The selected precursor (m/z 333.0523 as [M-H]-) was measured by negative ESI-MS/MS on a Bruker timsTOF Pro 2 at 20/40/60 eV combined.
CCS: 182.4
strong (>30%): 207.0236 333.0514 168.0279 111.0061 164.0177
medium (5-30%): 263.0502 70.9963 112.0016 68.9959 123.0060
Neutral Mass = 334.0599
Precursor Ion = C13H12F3N2O3S-
Fragments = 207.0236 C9H7N2O2S-, 168.0279 C5H5F3NO2-, 111.0061 C3H2F3O-
Formula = C13H13F3N2O3S
Rdbe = 7
Groups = amide; alcohol; furan; thiazole; trifluoromethyl
Smiles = Cc1sc(-c2ccco2)nc1C(=O)NCCC(O)C(F)(F)F
